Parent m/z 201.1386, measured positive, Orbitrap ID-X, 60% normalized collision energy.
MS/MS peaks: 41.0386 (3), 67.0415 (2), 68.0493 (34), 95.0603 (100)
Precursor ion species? [M+H]+. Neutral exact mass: 200.1313. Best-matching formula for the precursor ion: C13H17N2+. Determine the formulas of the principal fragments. 95.0603 C5H7N2+. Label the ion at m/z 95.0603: C5H7N2+. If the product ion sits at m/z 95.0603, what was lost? C8H10. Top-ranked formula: C13H16N2. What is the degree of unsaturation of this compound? 7. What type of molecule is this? Benzene and substituted derivatives / Xylenes. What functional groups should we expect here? benzene ring; imidazole. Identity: 4-[(1S)-1-(2,3-dimethylphenyl)ethyl]-1H-imidazole. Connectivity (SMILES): Cc1cccc(C(C)c2cnc[nH]2)c1C.
